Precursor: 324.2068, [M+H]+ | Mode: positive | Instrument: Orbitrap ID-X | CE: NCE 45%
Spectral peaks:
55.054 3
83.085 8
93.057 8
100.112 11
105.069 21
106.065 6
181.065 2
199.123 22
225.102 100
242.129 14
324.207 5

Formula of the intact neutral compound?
C20H25N3O
Deduced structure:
O=C(Nc1cccc(CCc2ccccn2)c1)NC1CCCCC1
